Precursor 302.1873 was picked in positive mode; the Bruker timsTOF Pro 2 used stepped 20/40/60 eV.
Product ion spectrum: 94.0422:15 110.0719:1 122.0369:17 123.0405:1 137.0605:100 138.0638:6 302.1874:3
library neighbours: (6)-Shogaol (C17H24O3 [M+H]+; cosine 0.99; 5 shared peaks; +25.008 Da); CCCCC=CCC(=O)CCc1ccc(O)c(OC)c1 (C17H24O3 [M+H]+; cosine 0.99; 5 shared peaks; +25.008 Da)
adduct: [M+H]+
neutral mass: 301.1790
candidate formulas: C10H23N9S (+1.0 ppm), C16H28ClNO2 (-2.8 ppm), C17H23N3O2 (+3.3 ppm), C14H27N3O2S (-7.9 ppm), C14H24F5N (-9.5 ppm); 16 CHNOPSFCl formulas within 10 ppm
formula: C17H23N3O2
fragments: 137.0605 C8H9O2+
smiles: COc1ccc(CNc2cnn(C3CCCC3)c2C)cc1O
